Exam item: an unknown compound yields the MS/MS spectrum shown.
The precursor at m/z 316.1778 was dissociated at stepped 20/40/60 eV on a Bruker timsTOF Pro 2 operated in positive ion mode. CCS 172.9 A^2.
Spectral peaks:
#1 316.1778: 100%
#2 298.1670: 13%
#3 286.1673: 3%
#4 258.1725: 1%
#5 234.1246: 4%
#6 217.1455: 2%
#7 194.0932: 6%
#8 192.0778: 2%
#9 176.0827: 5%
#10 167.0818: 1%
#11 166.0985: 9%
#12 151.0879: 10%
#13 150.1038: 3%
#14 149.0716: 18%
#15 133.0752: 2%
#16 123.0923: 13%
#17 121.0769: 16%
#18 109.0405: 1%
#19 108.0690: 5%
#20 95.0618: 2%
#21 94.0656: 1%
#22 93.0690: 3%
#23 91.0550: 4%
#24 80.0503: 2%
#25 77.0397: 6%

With [M+H]+ as the ion type, we get M = 316.1778 - 1.0073 = 315.1705.
Neutral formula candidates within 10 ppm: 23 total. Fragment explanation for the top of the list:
C13H22FN5O3 -0.5 ppm, 68%
C14H26N3O3P -2.1 ppm, 64%
C16H21N5O2 +3.2 ppm, 75%
The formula C16H21N5O2 best accounts for the observed fragments, at +3.2 ppm and RDBE 9.
Interpretation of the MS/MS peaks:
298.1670 C16H20N5O+, loss of water (H2O)
194.0932 C9H12N3O2+, loss of C7H10N2
166.0985 C8H12N3O+, loss of C8H10N2O
151.0879 C8H11N2O+, loss of C8H11N3O
149.0716 C8H9N2O+, loss of C8H13N3O
123.0923 C7H11N2+, loss of C9H11N3O2
121.0769 C7H9N2+, loss of C9H13N3O2
Verdict: CCc1nnc(C)cc1C(=O)NC1CCOC1c1ccnn1C (formula C16H21N5O2).
Caveat: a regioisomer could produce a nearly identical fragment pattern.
